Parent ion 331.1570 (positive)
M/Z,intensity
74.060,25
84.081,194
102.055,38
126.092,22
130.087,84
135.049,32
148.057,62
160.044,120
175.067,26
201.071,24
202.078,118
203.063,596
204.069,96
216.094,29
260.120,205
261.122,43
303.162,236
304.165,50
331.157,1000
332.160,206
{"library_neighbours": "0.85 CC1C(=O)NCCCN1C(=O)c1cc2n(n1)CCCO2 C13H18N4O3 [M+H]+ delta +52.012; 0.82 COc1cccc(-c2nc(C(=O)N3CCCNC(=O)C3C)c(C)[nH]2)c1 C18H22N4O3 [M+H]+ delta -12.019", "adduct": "[M+H]+", "formula": "C17H19FN4O2", "smiles": "Cc1cc(F)ccc1-n1ccc(C(=O)N2CCCNC(=O)C2C)n1", "name": "4-[1-(4-fluoro-2-methylphenyl)-1H-pyrazole-3-carbonyl]-3-methyl-1,4-diazepan-2-one", "instrument": "Bruker timsTOF Pro 2", "collision_energy": "stepped 20/40/60 eV", "ccs": "178.9"}
